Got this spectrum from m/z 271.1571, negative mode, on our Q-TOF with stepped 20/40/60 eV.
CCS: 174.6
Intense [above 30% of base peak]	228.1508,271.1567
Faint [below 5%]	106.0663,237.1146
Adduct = [M-H]-
Neutral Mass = 272.1637
Candidate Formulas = C7H22ClFN8 (+1.4 ppm), C15H20N4O (+2.4 ppm), C12H24N4OS (-9.9 ppm); 11 CHNOPSFCl formulas within 10 ppm
Formula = C15H20N4O
Fragments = 228.1508 C14H18N3-
Groups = urea, benzene ring, pyrazole
Name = [3-tert-butyl-1-(4-methylphenyl)-1H-pyrazol-5-yl]urea
Smiles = Cc1ccc(-n2nc(C(C)(C)C)cc2NC(N)=O)cc1
